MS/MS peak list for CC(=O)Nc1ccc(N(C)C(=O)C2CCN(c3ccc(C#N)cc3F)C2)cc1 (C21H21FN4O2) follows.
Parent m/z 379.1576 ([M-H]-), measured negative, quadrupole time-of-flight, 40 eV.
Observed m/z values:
strong (>30%): 175.051 349.111 379.159
medium (5-30%): 121.076 133.040 135.036 148.064 161.071 163.087 183.056 195.056 201.067 203.064 322.124 364.135
weak (<5%): 329.105
